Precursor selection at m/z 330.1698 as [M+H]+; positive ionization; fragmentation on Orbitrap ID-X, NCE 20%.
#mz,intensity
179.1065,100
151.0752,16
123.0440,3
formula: C19H23NO4
precursor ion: C19H24NO4+
smiles: CCOc1ccc(CNCc2ccc3c(c2)OCO3)cc1OCC
name: 1-(1,3-benzodioxol-5-yl)-N-(3,4-diethoxybenzyl)methanamine
